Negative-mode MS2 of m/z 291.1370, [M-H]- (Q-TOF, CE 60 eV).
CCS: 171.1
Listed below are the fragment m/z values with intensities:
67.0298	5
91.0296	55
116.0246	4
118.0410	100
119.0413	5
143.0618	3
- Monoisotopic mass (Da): 292.1436
- Give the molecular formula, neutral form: C16H16N6
- Deduce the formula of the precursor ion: C16H15N6-
- Annotated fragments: 143.0618 C9H7N2-; 118.0410 C6H4N3-; 116.0246 C6H2N3-; 91.0296 C5H3N2-
- Report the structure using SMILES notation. c1ccn2c(C(Nc3ccc(C#N)cn3)C(C)C)nnc2c1
- Compound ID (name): 6-[(2-methyl-1-{[1,2,4]triazolo[4,3-a]pyridin-3-yl}propyl)amino]pyridine-3-carbonitrile
